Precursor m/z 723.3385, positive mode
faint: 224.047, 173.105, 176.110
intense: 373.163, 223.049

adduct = [2M+Na]+
neutral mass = 350.1743
formula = C20H22N4O2
name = N-[2-methyl-1-(pyridin-2-yl)propyl]-3-(4-oxo-3,4-dihydroquinazolin-2-yl)propanamide
smiles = CC(C)C(NC(=O)CCc1nc2ccccc2c(=O)[nH]1)c1ccccn1
instrument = Bruker timsTOF Pro 2
collision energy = 60 eV
ccs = 252.5
